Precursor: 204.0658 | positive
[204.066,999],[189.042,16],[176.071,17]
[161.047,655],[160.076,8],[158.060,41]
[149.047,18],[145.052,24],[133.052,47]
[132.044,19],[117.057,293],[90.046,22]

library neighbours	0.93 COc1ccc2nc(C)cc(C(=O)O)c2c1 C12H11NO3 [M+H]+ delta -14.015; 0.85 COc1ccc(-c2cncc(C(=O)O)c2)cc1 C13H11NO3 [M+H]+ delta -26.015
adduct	[M+H]+
candidate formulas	C11H9NO3 (+1.4 ppm), C9H11F2NS (+2.4 ppm), C6H12F3NOS (-3.2 ppm), C8H10FNO4 (-4.2 ppm)
formula	C11H9NO3
fragments	161.047 C9H7NO2+, 158.060 C10H8NO+, 117.057 C8H7N+
rdbe	8
smiles	COc1ccc2nccc(C(=O)O)c2c1
name	Quininic acid
instrument	Orbitrap ID-X
collision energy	stepped or merged NCE 20/60
